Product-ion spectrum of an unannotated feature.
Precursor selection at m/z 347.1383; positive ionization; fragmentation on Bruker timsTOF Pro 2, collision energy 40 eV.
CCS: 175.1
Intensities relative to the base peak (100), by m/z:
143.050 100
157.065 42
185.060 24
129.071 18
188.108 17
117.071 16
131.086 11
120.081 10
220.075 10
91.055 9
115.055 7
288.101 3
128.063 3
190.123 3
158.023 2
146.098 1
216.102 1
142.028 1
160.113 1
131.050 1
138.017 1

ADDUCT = [M+H]+
FORMULA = C16H18F4N2O2
SMILES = CN1C(=O)CCC(C(=O)NCC(F)(F)C(F)F)C1c1ccccc1
NAME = 1-methyl-6-oxo-2-phenyl-N-(2,2,3,3-tetrafluoropropyl)piperidine-3-carboxamide
